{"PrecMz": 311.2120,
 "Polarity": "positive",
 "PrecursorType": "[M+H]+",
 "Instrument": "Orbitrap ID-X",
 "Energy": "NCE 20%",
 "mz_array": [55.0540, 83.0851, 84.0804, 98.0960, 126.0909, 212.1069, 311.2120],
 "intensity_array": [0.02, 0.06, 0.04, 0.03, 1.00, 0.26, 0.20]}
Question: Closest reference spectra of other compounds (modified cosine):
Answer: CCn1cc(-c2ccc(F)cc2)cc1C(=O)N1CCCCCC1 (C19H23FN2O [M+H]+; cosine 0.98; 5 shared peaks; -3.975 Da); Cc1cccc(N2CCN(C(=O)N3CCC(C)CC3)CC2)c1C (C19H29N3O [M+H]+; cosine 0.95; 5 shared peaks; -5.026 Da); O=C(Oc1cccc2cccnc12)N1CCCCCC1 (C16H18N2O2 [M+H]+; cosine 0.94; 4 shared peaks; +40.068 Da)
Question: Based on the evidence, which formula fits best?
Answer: C20H26N2O
Question: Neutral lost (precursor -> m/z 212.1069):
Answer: C6H13N
Question: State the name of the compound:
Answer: 1-[1-ETHYL-4-(4-METHYLPHENYL)-1H-PYRROLE-2-CARBONYL]-3-METHYLPIPERIDINE
Question: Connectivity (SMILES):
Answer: CCn1cc(-c2ccc(C)cc2)cc1C(=O)N1CCCC(C)C1
